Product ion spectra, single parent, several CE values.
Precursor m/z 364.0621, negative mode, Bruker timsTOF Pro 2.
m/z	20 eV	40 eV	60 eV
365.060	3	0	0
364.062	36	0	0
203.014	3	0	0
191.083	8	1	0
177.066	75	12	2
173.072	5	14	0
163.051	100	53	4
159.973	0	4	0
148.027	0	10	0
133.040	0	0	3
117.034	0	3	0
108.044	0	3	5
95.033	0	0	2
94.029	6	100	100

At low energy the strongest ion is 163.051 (C8H7N2O2-), but at high energy 94.029 (C5H4NO-) outgrows it.
1. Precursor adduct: [M-H]-
2. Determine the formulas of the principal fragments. 177.066 C9H9N2O2-; 173.072 C10H9N2O-; 163.051 C8H7N2O2-; 94.029 C5H4NO-
3. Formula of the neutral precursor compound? C17H17Cl2N3O2
4. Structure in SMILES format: CC1CN(c2cc(Cl)ccc2Cl)CCN1C(=O)c1cccc(=O)[nH]1
